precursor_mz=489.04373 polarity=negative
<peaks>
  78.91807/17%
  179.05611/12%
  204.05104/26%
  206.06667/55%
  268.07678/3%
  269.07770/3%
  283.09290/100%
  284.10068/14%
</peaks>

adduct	[M+Cl]-
neutral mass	454.0753
formula	C20H19BrN6O2
fragments	284.10068 C13H12N6O2-; 283.09290 C13H11N6O2-; 269.07770 C12H9N6O2-; 206.06667 C8H8N5O2-; 204.05104 C8H6N5O2-; 179.05611 C7H7N4O2-; 78.91807 Br-
class	Purines and purine derivatives
smiles	Cn1c(=O)c2c(nc(NCc3cccnc3)n2Cc2cccc(Br)c2)n(C)c1=O
name	7-[(3-bromophenyl)methyl]-1,3-dimethyl-8-(3-pyridinylmethylamino)purine-2,6-dione
instrument	Orbitrap ID-X
collision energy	NCE 60
